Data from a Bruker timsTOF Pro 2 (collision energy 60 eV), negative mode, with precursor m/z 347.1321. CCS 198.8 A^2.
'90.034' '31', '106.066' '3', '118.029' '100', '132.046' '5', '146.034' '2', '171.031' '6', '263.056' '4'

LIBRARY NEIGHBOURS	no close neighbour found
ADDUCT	[M-H]-
FORMULA	C17H18F2N4O2
FRAGMENTS	263.056 C14H7N4O2-, 132.046 C8H6NO-, 118.029 C7H4NO-, 106.066 C7H8N-, 90.034 C6H4N-
SMILES	n1cc(C(=O)NCc2nc3ccccc3o2)c(C(F)F)n1CC(C)C
